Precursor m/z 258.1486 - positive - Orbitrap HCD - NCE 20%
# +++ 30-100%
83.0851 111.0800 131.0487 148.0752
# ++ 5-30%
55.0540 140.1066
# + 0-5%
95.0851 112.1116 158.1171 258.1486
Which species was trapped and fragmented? [M+H]+. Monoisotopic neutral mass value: 257.1416. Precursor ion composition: C16H20NO2+. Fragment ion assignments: 131.0487 C9H7O+, 111.0800 C7H11O+, 83.0851 C6H11+. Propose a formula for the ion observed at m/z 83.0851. C6H11+. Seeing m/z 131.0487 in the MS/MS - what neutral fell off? C7H13NO. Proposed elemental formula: C16H19NO2. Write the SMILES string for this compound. CC1(C)CC(C(=O)NCc2coc3ccccc23)C1.
